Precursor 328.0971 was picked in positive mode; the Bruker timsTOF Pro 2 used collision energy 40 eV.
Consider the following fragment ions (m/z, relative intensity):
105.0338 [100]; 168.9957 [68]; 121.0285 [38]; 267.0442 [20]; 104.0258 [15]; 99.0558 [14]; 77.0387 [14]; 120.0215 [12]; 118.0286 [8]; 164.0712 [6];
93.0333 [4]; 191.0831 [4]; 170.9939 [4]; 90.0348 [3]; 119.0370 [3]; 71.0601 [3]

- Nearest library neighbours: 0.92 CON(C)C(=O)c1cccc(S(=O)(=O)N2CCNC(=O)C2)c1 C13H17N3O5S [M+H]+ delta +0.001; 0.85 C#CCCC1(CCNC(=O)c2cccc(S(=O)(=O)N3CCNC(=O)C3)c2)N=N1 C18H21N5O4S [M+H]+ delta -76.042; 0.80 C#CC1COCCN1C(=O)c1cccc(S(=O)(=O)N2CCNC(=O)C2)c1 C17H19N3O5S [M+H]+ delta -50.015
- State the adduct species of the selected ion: [M+H]+
- Neutral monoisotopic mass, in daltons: 327.0889
- Which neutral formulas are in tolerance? C13H17N3O5S (+2.8 ppm), C11H20ClFN3O3P (-5.1 ppm), C12H18N5O2PS (-6.3 ppm), C13H20ClF2NO2S (+8.2 ppm); 67 CHNOPSFCl formulas within 10 ppm
- Which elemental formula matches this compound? C13H17N3O5S
- Double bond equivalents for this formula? 7
- Assigned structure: CCONC(=O)c1cccc(S(=O)(=O)N2CCNC(=O)C2)c1
- Give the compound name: N-ethoxy-3-[(3-oxopiperazin-1-yl)sulfonyl]benzamide
